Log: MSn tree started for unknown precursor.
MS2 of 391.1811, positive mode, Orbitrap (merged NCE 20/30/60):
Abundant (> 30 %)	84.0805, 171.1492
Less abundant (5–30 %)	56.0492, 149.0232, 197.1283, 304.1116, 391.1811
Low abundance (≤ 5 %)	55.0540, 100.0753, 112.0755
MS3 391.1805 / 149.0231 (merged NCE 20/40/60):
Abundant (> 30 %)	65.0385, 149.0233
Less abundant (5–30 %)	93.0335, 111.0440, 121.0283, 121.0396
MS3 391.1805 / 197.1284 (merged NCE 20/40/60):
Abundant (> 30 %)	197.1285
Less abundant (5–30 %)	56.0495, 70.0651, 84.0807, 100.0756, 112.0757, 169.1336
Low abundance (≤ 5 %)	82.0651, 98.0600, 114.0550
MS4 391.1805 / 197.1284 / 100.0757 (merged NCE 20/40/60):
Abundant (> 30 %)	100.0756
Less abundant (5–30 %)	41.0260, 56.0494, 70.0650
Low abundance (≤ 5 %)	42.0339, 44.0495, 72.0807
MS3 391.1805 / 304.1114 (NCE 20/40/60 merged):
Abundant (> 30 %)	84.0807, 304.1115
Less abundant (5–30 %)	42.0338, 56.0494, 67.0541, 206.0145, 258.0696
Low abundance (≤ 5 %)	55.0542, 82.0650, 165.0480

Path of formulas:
C19H27N4O3S+, minus C9H10N2OS gives C10H17N2O2+, minus C5H7NO gives C5H10NO+
C19H27N4O3S+, minus C4H9NO gives C15H18N3O2S+
1. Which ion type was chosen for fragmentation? [M+H]+
2. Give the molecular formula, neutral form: C19H26N4O3S
3. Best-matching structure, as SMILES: C(=O)(Nc1cc2sc(C)nc2cc1OC)N1CCCC1CN1CCOCC1
